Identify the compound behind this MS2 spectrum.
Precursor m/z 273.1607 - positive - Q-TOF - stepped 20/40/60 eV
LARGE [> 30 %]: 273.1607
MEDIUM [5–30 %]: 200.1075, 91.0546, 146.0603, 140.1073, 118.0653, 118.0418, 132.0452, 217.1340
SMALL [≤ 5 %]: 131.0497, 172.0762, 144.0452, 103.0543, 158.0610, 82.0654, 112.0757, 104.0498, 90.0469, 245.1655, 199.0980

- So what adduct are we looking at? [M+H-CH3OH]+
- So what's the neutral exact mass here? 304.1787
- Precursor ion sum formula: C16H21N2O2+
- Fragmentation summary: 200.1075 C13H14NO+, 146.0603 C9H8NO+, 140.1073 C8H14NO+, 118.0653 C8H8N+, 91.0546 C7H7+
- Formula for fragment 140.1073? C8H14NO+
- Name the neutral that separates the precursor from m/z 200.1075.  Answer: C3H7NO
- Are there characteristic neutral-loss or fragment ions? 91.0546 = benzyl/tropylium
- Formula: C17H24N2O3
- Ring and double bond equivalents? 7
- Structural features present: amide; methoxy; benzene ring; piperidine
- Name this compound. N-{1-[(2R)-2-methoxy-2-phenylacetyl]piperidin-4-yl}propanamide
- Output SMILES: CCC(=O)NC1CCN(C(=O)C(OC)c2ccccc2)CC1
